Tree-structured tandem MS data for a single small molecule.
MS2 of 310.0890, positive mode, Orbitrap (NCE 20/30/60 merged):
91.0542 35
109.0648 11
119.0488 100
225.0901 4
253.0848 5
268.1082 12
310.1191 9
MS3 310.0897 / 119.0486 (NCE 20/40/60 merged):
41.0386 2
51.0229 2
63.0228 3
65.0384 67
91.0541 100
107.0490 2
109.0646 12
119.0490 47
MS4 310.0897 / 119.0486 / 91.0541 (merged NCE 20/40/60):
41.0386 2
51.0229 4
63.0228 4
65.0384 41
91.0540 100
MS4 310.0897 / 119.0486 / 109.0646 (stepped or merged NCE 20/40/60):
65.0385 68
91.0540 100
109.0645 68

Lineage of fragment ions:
C18H16NO2S+, minus C10H9NOS gives C8H7O+, minus CO gives C7H7+
Precursor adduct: [M+H-H2O]+
What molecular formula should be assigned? C18H17NO3S
Connectivity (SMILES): Cc1ccccc1C(=O)NCC(O)c1ccc(-c2ccsc2)o1
